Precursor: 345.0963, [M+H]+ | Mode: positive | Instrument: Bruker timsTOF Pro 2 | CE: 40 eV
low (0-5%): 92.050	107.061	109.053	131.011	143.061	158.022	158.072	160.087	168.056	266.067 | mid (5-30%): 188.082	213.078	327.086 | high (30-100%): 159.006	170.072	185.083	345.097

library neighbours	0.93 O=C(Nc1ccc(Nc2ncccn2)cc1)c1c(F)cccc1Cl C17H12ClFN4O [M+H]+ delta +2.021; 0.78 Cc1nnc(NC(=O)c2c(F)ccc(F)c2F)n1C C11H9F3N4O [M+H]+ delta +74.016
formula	C17H11F3N4O
precursor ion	C17H12F3N4O+
fragments	327.086 C17H10F3N4+; 266.067 C13H9F3N2O+; 213.078 C11H9N4O+; 170.072 C10H8N3+; 159.006 C7H2F3O+; 107.061 C6H7N2+
smiles	O=C(Nc1ccc(Nc2ncccn2)cc1)c1c(F)cc(F)cc1F
